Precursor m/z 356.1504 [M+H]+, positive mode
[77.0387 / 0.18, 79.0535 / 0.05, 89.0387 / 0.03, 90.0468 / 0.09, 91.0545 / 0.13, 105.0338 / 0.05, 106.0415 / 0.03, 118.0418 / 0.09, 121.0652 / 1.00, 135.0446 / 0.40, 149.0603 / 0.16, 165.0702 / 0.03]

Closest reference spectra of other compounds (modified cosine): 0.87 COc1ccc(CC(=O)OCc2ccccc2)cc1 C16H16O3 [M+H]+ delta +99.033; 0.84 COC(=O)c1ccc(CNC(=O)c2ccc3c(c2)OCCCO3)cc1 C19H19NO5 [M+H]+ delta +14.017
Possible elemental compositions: C17H22FNO6 (0.0 ppm), C20H21NO5 (+3.2 ppm), C8H21F4N7O2S (+5.0 ppm), C19H22N3O2P (-5.2 ppm), C14H22N5O4P (+6.1 ppm); 60 CHNOPSFCl formulas within 10 ppm
Provide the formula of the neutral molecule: C20H21NO5
What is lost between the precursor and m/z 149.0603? C11H13NO3
Key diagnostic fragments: 135.0446 = methylenedioxybenzyl or methoxybenzoyl, 105.0338 = benzoyl, 91.0545 = benzyl/tropylium, 77.0387 = phenyl
Suggested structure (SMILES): c1cc(CCC(=O)N(C)Cc2ccc(C(=O)OC)cc2)cc2c1OCO2
Which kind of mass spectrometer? Bruker timsTOF Pro 2
CE: 60 eV
Collision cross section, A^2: 187.7
